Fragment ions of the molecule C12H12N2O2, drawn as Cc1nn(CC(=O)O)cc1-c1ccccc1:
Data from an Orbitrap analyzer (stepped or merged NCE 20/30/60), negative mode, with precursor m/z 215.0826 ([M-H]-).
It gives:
101.0392:79 118.0657:31 128.0500:7[C9H6N-] 130.0656:10 148.0761:6 156.0685:100[C10H8N2-] 171.0920:75[C11H11N2-] 215.0817:21[C12H11N2O2-]
